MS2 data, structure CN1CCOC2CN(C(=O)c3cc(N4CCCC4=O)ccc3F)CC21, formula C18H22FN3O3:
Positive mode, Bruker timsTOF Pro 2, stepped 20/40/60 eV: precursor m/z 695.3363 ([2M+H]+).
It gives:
tall (30-100%): 348.1722
medium (5-30%): 206.0612, 245.1644
short (0-5%): 96.0805, 273.1038
